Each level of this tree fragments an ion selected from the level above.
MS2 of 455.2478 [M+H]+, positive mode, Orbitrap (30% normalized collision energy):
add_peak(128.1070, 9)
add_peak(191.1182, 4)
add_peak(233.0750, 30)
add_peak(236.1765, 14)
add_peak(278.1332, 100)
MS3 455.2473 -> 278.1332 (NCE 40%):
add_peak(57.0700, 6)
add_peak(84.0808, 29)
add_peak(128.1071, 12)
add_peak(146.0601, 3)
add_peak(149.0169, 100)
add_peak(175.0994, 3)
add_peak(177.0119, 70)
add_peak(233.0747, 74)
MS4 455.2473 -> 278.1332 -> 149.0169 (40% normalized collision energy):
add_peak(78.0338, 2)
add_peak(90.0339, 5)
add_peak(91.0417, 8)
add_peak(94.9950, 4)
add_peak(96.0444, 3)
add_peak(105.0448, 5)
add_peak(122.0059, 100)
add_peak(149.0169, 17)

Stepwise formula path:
C25H35N4O2S+ -(C11H15NO)-> C14H20N3OS+ -(C7H15NO)-> C7H5N2S+
Molecular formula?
C25H34N4O2S
Identify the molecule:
Tenovin-6
Canonical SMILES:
CN(C)CCCCC(=O)Nc1ccc(NC(=S)NC(=O)c2ccc(C(C)(C)C)cc2)cc1
